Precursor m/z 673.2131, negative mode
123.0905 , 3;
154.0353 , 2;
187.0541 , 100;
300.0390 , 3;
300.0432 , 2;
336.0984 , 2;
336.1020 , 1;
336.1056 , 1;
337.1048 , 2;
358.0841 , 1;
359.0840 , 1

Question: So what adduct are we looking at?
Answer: [2M-H]-
Question: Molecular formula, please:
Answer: C15H19N3O4S
Question: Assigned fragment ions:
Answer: 187.0541 C7H11N2O2S-
Question: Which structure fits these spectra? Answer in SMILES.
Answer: CC(C)Cn1cnc(S(=O)(=O)Nc2ccc(CC(=O)O)cc2)c1
Question: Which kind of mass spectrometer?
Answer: Bruker timsTOF Pro 2
Question: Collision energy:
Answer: 40 eV
Question: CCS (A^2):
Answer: 240.2
